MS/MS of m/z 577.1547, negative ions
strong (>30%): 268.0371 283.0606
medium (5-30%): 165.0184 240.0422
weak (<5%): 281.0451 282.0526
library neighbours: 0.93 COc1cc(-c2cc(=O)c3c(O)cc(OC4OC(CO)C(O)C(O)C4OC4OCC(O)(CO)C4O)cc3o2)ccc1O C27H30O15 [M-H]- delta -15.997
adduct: [M-H]-
neutral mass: 578.1636
candidate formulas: C18H28F5N8O4PS (+1.3 ppm), C27H30O14 (-2.7 ppm), C23H31N8O4PS2 (-4.8 ppm); 403 CHNOPSFCl formulas within 5 ppm
formula: C27H30O14
precursor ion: C27H29O14-
fragments: 283.0606 C16H11O5-; 282.0526 C16H10O5-; 268.0371 C15H8O5-; 240.0422 C14H8O4-
class: Flavonoids
smiles: COc1cc(OC2OC(COC3OCC(O)C(O)C3O)C(O)C(O)C2O)c2c(=O)cc(-c3ccc(O)cc3)oc2c1
name: Yuankanin
instrument: Orbitrap ID-X
collision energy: NCE 60
